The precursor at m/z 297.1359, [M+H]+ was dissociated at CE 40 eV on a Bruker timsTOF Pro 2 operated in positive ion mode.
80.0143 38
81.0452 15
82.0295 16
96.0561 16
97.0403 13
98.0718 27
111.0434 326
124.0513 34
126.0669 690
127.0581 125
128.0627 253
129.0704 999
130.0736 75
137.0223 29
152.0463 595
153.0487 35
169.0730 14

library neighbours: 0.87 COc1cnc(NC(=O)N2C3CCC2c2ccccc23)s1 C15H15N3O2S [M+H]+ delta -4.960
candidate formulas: C16H16N4O2 (+4.4 ppm), C8H17F5N4O2 (+4.9 ppm), C12H22ClFN2O3 (-5.7 ppm), C13H20ClF3N2 (+6.5 ppm), C21H16N2 (-9.2 ppm); 30 CHNOPSFCl formulas within 10 ppm
formula: C16H16N4O2
precursor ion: C16H17N4O2+
fragments: 152.0463 C6H6N3O2+, 129.0704 C10H9+, 128.0627 C10H8+, 126.0669 C5H8N3O+, 80.0143 C4H2NO+
smiles: COc1ccc(NC(=O)N2C3CCC2c2ccccc23)nn1
